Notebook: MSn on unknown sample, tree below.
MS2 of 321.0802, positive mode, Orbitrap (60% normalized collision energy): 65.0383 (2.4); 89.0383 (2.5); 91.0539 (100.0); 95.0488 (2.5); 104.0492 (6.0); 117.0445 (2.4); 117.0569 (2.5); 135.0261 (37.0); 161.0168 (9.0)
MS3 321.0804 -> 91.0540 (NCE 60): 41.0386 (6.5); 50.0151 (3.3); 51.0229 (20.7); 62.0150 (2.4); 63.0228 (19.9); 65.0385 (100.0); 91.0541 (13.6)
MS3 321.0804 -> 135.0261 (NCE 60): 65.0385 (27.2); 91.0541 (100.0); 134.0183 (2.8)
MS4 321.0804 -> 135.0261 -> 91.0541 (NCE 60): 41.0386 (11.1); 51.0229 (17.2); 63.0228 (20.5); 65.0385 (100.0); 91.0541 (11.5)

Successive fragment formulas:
C17H13N4OS+ -(C10H6N4OS)-> C7H7+
ADDUCT	[M+H]+
FORMULA	C17H12N4OS
NAME	7-benzyl-3-phenyl-4H-[1,3,4]thiadiazolo[2,3-c][1,2,4]triazin-4-one
SMILES	O=c1c(-c2ccccc2)nnc2sc(Cc3ccccc3)nn12
